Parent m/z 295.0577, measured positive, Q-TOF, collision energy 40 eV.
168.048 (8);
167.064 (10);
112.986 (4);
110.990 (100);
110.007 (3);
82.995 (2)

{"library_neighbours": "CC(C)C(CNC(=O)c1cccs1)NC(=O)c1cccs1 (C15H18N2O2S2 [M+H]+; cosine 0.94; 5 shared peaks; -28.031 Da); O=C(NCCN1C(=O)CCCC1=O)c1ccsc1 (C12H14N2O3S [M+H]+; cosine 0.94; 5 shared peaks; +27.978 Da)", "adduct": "[M+H]+", "formula": "C13H14N2O2S2", "fragments": "168.048 C8H10NOS+, 167.064 C8H11N2S+, 110.990 C5H3OS+", "rdbe": "8", "smiles": "CC(CNC(=O)c1cccs1)NC(=O)c1cccs1"}
